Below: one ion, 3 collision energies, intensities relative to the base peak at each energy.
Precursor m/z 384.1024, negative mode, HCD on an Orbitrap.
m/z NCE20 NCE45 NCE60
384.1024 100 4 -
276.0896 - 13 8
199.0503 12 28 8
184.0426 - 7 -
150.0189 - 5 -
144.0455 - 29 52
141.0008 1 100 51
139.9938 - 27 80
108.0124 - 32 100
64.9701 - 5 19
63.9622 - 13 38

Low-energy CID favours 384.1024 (C19H18N3O4S-), whereas high-energy CID favours 108.0124 (C2H6NO2S-).
Adduct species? [M-H]-. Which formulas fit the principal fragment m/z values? 276.0896 C17H12N2O2-, 199.0503 C11H7N2O2-, 144.0455 C9H6NO-, 141.0008 C6H5O2S-, 139.9938 C6H4O2S-, 108.0124 C2H6NO2S-, 64.9701 HO2S-, 63.9622 O2S-. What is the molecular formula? C19H19N3O4S. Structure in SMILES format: CN(C)S(=O)(=O)c1ccc(C(=O)NCc2ccnc(-c3ccco3)c2)cc1.
